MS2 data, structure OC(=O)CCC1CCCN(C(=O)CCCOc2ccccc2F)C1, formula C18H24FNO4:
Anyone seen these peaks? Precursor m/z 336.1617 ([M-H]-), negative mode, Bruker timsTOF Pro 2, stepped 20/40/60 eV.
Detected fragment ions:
**ABUNDANT (above 30% of base peak)** 111.0248 [C6H4FO-] 336.1615 [C18H23FNO4-]
**LESS ABUNDANT (5-30%)** 156.1029 [C8H14NO2-] 224.1289 [C12H18NO3-]
**LOW ABUNDANCE (below 5%)** 91.0185 [C6H3O-]
CCS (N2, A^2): 259.0
